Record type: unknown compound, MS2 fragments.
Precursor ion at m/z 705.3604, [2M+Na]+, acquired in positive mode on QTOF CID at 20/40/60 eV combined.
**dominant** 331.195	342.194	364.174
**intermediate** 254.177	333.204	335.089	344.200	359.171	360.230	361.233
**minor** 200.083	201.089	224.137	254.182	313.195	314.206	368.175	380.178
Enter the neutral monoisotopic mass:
341.1852
Report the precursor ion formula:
C36H46N10NaO4+
Assign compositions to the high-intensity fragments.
364.174 C18H23N5NaO2+; 200.083 C11H10N3O+
Peak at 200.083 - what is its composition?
C11H10N3O+
Chemical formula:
C18H23N5O2
Unsaturation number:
10
Groups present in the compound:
amide; pyridine; piperidine; pyrazole
Resolved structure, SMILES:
CCc1c(C(=O)N2CCCC(C(=O)NC)C2)cnn1-c1ccccn1
